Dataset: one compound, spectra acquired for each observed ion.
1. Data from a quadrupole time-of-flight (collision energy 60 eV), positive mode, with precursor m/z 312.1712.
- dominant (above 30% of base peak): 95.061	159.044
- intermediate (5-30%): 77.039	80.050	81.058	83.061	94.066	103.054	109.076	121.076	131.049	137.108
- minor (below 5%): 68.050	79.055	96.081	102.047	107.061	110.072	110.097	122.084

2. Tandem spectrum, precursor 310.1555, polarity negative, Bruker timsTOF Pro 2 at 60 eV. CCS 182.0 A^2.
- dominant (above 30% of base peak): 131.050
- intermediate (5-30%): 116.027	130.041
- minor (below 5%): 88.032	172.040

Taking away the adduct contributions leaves 311.1639 from 312.1712 as [M+H]+; 311.1628 from 310.1555 as [M-H]-.
Formula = C18H21N3O2
Fragments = from the [M-H]- precursor, 131.050 C9H7O-, 116.027 C6H2N3-
Smiles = c1c(C(NC(=O)c2coc3c(C)cccc23)C(C)C)cnn1C
Name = 7-methyl-N-[2-methyl-1-(1-methyl-1H-pyrazol-4-yl)propyl]-1-benzofuran-3-carboxamide
